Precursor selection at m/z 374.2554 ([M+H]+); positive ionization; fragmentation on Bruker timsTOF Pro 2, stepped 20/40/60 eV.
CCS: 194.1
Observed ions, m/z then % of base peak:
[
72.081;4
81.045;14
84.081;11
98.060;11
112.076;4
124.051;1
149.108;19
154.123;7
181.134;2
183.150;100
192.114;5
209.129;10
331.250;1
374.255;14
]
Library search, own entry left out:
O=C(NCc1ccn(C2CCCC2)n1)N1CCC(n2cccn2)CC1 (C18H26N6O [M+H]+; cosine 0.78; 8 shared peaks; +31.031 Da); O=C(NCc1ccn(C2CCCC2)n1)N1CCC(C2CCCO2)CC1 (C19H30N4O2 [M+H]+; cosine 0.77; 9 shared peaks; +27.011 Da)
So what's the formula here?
C20H31N5O2
Annotated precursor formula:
C20H32N5O2+
Major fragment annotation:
209.129 C11H17N2O2+, 192.114 C10H14N3O+, 183.150 C10H19N2O+, 154.123 C9H16NO+, 149.108 C9H13N2+, 98.060 C5H8NO+, 84.081 C5H10N+, 81.045 C4H5N2+
Any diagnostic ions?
84.081 = tetrahydropyridinium (piperidine type)
SMILES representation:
O=C(NCc1ccn(C2CCCC2)n1)N1CCCC(C(=O)N2CCCC2)C1
